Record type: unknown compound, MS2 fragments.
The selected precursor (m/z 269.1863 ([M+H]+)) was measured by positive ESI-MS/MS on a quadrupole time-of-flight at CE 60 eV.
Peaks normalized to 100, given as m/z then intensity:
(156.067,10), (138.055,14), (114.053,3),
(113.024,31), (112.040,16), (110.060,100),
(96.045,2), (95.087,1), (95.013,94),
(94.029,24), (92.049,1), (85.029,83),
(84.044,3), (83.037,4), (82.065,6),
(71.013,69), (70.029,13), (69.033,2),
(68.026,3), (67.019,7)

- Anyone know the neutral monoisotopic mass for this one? 268.1787
- List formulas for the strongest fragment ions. 110.060 C6H8NO+; 95.013 C5H3O2+; 85.029 C4H5O2+
- What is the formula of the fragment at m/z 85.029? C4H5O2+
- Seeing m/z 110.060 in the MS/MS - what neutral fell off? C8H17NO2
- Provide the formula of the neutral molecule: C14H24N2O3
- Groups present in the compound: carboxylic acid, amide, secondary amine
- Name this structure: rac-(1R,2R)-2-{[2-(cycloheptylamino)ethyl]carbamoyl}cyclopropane-1-carboxylic acid
- Output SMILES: C1CCCCC(NCCNC(=O)C2CC2C(=O)O)C1
